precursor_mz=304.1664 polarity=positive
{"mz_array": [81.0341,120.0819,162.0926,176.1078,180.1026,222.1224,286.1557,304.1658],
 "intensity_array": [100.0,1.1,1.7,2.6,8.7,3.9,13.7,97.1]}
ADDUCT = [M+H]+
NEUTRAL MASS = 303.1583
FORMULA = C16H21N3O3
RDBE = 8
SMILES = OC1(Cc2nc(C3CC3)no2)CCCN(Cc2ccco2)C1
INSTRUMENT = Bruker timsTOF Pro 2
COLLISION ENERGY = 20/40/60 eV combined
CCS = 171.5
